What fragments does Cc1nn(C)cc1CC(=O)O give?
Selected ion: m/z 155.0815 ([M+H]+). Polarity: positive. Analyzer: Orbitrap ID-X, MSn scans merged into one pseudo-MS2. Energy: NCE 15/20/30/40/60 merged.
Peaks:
155.0814  100 <C7H11N2O2+>, 109.0759  84 <C6H9N2+>, 95.0239  32 <C4H3N2O+>, 68.0493  27, 42.0338  19, 113.0344  13
69.0569  5, 40.0182  4, 83.0602  4 <C4H7N2+>, 111.0916  3 <C6H11N2+>
